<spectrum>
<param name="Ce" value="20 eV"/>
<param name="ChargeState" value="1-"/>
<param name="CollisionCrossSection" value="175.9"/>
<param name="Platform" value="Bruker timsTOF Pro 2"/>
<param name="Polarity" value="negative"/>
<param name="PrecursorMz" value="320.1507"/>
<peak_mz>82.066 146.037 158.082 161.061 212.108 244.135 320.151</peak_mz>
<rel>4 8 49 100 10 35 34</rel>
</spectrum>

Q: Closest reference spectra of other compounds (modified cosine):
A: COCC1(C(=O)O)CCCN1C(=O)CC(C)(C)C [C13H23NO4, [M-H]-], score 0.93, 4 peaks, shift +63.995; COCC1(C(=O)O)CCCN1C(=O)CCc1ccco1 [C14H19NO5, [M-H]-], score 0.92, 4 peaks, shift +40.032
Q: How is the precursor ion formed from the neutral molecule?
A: [M-H]-
Q: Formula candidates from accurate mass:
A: C17H23NO5 (+1.1 ppm), C18H27NS2 (-1.6 ppm), C18H24FNOS (+5.3 ppm), C10H20FN7O4 (+5.9 ppm), C16H24N3O2P (-8.2 ppm); 27 CHNOPSFCl formulas within 10 ppm
Q: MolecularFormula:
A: C17H23NO5
Q: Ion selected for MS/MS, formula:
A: C17H22NO5-
Q: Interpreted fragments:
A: 244.135 C15H18NO2-, 212.108 C14H14NO-, 161.061 C10H9O2-, 158.082 C7H12NO3-, 146.037 C9H6O2-, 82.066 C5H8N-
Q: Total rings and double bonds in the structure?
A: 7
Q: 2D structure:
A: COCC1(C(=O)O)CCCN1C(=O)CCc1ccccc1OC
